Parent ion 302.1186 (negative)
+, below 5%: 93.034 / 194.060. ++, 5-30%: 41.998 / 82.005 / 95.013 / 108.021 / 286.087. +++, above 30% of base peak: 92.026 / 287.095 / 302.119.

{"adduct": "[M-H]-", "neutral_mass": "303.1259", "formula": "C20H17NO2", "precursor_ion": "C20H16NO2-", "fragments": "287.095 C19H13NO2-; 286.087 C19H12NO2-; 194.060 C13H8NO-; 92.026 C6H4O-; 41.998 CNO-", "diagnostic_ions": "41.998 = cyanate", "name": "N-[1,1'-biphenyl]-3-yl-3-methoxybenzamide", "smiles": "COc1cccc(C(=O)Nc2cccc(-c3ccccc3)c2)c1", "instrument": "Orbitrap ID-X", "collision_energy": "NCE 45"}
